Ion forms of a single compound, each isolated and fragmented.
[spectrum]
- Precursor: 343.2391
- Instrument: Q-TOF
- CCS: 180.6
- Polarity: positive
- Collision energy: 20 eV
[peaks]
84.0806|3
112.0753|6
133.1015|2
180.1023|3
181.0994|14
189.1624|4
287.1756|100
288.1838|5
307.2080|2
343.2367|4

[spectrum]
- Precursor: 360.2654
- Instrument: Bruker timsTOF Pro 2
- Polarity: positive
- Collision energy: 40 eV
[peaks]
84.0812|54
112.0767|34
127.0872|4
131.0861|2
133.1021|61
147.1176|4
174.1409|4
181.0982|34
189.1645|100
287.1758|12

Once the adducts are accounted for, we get 359.2584 from 343.2391 as [M+H-NH3]+; 359.2581 from 360.2654 as [M+H]+.
Q: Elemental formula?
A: C21H33N3O2
Q: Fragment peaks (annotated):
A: from the [M+H-NH3]+ precursor, 288.1838 C17H24N2O2+, 287.1756 C17H23N2O2+, 189.1624 C14H21+, 112.0753 C6H10NO+
Q: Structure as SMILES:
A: Cc1cc(C(C)(C)C)cc(C)c1CCNC(=O)C1CCN(C(N)=O)CC1
